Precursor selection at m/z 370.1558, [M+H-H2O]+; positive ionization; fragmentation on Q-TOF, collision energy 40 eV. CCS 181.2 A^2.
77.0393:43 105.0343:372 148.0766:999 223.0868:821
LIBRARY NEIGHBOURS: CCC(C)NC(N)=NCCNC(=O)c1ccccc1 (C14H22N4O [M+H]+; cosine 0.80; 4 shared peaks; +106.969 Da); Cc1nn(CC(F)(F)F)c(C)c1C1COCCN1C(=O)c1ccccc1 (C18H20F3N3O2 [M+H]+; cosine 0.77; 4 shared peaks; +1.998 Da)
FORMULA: C23H21N3O3
FRAGMENTS: 223.0868 C14H11N2O+, 148.0766 C9H10NO+, 105.0343 C7H5O+, 77.0393 C6H5+
NAME: N-(2-{[2-(phenylformamido)ethyl]carbamoyl}phenyl)benzamide
SMILES: O=C(NCCNC(=O)c1ccccc1NC(=O)c1ccccc1)c1ccccc1
